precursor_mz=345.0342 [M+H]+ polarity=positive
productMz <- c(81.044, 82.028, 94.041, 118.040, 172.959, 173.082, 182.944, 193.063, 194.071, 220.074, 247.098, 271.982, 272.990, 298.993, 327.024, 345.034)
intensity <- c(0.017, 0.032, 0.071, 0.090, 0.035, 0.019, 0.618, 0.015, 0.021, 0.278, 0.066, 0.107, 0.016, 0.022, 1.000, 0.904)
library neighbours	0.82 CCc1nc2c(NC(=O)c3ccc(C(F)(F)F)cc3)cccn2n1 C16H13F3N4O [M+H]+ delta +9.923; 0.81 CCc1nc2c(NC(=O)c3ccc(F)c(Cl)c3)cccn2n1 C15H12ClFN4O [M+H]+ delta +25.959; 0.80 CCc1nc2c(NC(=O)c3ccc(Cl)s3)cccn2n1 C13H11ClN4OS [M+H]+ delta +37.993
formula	C15H13BrN4O
fragments	327.024 C15H12BrN4+; 247.098 C15H11N4+; 220.074 C13H8N4+; 182.944 C7H4BrO+; 118.040 C6H4N3+
smiles	CCc1nc2c(NC(=O)c3ccccc3Br)cccn2n1
name	2-BROMO-N-{2-ETHYL-[1,2,4]TRIAZOLO[1,5-A]PYRIDIN-8-YL}BENZAMIDE
instrument	Orbitrap ID-X
collision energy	merged NCE 20/30/60
